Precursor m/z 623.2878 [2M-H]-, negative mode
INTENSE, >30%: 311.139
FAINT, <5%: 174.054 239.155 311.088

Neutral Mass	312.1474
Formula	C18H20N2O3
Precursor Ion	C36H39N4O6-
Smiles	O=C(O)CCC1CCCN(C(=O)c2nccc3ccccc23)C1
Name	3-[1-(isoquinoline-1-carbonyl)piperidin-3-yl]propanoic acid
Instrument	Bruker timsTOF Pro 2
Collision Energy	40 eV
Ccs	239.7
